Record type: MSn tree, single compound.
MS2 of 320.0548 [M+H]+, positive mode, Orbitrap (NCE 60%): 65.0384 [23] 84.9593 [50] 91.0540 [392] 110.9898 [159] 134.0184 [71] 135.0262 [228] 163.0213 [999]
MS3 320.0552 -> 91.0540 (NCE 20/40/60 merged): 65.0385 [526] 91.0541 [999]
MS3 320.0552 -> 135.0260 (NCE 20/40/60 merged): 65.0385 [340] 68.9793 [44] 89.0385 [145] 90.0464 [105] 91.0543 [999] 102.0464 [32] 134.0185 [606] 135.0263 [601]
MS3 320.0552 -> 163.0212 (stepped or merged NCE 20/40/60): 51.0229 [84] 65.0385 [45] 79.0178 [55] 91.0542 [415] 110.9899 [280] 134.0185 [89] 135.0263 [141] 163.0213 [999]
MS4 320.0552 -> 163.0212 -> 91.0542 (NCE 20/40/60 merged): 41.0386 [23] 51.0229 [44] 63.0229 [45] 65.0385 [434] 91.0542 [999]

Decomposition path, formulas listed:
C16H12F2NO2S+ -(C8H5F2NO2)-> C8H7S+
C16H12F2NO2S+ -(C7H5F2NO)-> C9H7OS+
formula: C16H11F2NO2S
smiles: O=C(NCc1ccc(-c2ccsc2)o1)c1c(F)cccc1F
